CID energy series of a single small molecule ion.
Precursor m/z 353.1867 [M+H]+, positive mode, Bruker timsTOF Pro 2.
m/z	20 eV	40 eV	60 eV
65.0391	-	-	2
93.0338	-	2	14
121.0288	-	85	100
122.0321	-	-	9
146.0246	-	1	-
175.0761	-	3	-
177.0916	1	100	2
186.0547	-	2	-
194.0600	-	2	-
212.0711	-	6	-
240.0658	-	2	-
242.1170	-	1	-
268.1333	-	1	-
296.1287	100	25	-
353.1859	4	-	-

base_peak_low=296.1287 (C18H18NO3+); base_peak_high=121.0288 (C7H5O2+)
{"fragments": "296.1287 C18H18NO3+; 177.0916 C11H13O2+; 121.0288 C7H5O2+; 93.0338 C6H5O+", "formula": "C21H24N2O3", "smiles": "O=C(Nc1cccc(C(=O)NC2CC2)c1)c1ccc(OCC(C)C)cc1"}
